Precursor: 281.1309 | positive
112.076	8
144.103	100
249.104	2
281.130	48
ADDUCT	[M+H]+
NEUTRAL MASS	280.1223
CANDIDATE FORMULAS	C14H17FN2O3 (+4.7 ppm), C11H22Cl2N4 (+5.3 ppm), C22H16 (-5.6 ppm), C17H16N2O2 (+8.7 ppm), C13H25ClO2S (-9.8 ppm); 26 CHNOPSFCl formulas within 10 ppm
FORMULA	C14H17FN2O3
PRECURSOR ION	C14H18FN2O3+
FRAGMENTS	144.103 C7H14NO2+; 112.076 C6H10NO+
SMILES	C1C(COC)OCCN1Cc1nc2ccc(F)cc2o1
INSTRUMENT	Bruker timsTOF Pro 2
COLLISION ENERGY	20 eV
